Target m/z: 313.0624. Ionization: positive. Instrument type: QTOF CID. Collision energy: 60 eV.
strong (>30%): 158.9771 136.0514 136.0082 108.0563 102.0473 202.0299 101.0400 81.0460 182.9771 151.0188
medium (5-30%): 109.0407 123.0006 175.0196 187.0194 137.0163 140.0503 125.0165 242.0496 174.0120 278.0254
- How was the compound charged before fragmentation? [M+H]+
- Formula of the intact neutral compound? C13H14Cl2N4O
- Proposed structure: c1c(Cl)cc(Cl)cc1CCNc1nn(C)cc1C(N)=O
